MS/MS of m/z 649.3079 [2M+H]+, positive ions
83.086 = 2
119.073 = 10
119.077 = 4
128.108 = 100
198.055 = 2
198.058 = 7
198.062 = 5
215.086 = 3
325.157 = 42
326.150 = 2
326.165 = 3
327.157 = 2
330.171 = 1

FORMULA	C16H24N2O3S
FRAGMENTS	325.157 C16H25N2O3S+; 198.058 C9H12NO2S+; 128.108 C7H14NO+; 119.073 C8H9N+
GROUPS	amide; aniline nitrogen; sulfonamide; benzene ring
SMILES	CC(NC(=O)CC(C)C1CC1)c1ccccc1NS(C)(=O)=O
INSTRUMENT	Bruker timsTOF Pro 2
COLLISION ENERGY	40 eV
CCS	247.2
